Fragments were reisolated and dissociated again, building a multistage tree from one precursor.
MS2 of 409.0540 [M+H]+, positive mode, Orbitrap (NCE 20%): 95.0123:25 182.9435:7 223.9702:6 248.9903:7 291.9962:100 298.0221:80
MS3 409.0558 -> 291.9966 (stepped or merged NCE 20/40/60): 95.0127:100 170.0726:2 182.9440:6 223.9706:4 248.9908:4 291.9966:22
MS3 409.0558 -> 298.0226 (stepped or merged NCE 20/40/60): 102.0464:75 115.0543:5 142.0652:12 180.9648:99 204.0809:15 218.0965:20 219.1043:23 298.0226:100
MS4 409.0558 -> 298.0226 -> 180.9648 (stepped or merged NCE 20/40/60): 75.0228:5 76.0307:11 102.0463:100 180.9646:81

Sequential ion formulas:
C21H18BrN2O2+ -(C8H7N)-> C13H11BrNO2+
C21H18BrN2O2+ -(C5H5NO2)-> C16H13BrN+ -(C8H7N)-> C8H6Br+
Molecular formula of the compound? C21H17BrN2O2
Inferred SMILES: O=C(NCC(c1ccc(Br)cc1)c1c[nH]c2ccccc12)c1ccco1
